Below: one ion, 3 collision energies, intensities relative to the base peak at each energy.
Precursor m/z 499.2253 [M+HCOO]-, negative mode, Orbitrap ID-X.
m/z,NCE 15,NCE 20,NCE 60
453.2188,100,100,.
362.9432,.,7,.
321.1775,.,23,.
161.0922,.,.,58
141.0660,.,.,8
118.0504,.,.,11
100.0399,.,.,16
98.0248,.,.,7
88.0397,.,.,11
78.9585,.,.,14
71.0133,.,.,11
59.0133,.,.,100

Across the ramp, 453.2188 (C17H33N4O10-) is the base peak at the low end and 59.0133 (C2H3O2-) at the high end.
{"fragments": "453.2188 C17H33N4O10-; 321.1775 C12H25N4O6-; 118.0504 C4H8NO3-; 100.0399 C4H6NO2-; 88.0397 C3H6NO2-; 71.0133 C3H3O2-; 59.0133 C2H3O2-", "formula": "C17H34N4O10", "smiles": "NCC1OC(OC2C(N)CC(N)C(O)C2OC2OC(CO)C(O)C2O)C(N)C(O)C1O", "name": "ribostamycin", "main_family": "Streptomycetaceae"}
